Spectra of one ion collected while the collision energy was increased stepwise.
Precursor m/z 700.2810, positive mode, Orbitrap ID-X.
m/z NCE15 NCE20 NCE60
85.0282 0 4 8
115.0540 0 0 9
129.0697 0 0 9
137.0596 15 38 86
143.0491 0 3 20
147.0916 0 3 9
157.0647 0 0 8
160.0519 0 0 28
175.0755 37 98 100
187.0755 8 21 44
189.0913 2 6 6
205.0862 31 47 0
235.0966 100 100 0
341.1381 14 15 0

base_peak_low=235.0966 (C13H15O4+); base_peak_high=175.0755 (C11H11O2+)
Fragmented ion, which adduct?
[M+NH4]+
Major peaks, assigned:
341.1381 C20H21O5+, 235.0966 C13H15O4+, 205.0862 C12H13O3+, 187.0755 C12H11O2+, 175.0755 C11H11O2+, 160.0519 C10H8O2+, 143.0491 C10H7O+, 137.0596 C8H9O2+
Q: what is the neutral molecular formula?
C32H42O16
Where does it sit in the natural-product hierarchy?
Shikimates and Phenylpropanoids / Lignans
SMILES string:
COc1cc(C2OCC3C(c4ccc(OC5OC(CO)C(O)C(O)C5O)c(OC)c4)OCC23)ccc1OC1OC(CO)C(O)C(O)C1O
Identity:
Pinoresinol diglucoside
Detected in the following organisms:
Eucommia ulmoides, Sedum sarmentosum, Eleutherococcus senticosus
